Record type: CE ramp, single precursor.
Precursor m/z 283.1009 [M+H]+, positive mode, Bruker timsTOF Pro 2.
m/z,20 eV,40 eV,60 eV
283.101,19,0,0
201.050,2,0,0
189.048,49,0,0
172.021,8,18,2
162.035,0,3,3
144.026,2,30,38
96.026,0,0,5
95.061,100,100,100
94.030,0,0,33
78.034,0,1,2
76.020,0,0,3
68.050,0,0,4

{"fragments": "189.048 C7H7F2N2O2+; 172.021 C7H4F2NO2+; 144.026 C6H4F2NO+", "formula": "C12H12F2N4O2", "smiles": "Cc1cn[nH]c1CNC(=O)c1ccc(OC(F)F)cn1"}
